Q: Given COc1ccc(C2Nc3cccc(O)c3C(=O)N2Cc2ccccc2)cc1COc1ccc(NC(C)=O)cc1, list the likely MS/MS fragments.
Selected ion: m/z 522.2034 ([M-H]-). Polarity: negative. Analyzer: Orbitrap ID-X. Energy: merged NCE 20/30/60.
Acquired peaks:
• [118.0294,5] <C7H4NO->
• [134.0242,78] <C7H4NO2->
• [149.0477,100] <C8H7NO2->
• [150.0557,5] <C8H8NO2->
• [160.0272,5] <C8H4N2O2->
• [251.0814,20] <C15H11N2O2->
• [490.1755,26] <C30H24N3O4->
• [522.2014,21] <C31H28N3O5->
